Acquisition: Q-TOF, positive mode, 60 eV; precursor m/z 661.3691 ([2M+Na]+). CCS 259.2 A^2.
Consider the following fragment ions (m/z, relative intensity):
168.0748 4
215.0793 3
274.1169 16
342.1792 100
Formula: C17H25N3O3
Fragments: 342.1792 C17H25N3NaO3+, 274.1169 C12H17N3NaO3+, 215.0793 C10H12N2NaO2+, 168.0748 C5H11N3NaO2+
Smiles: CN(CC(N)=O)CC(=O)NCc1ccccc1OC1CCCC1
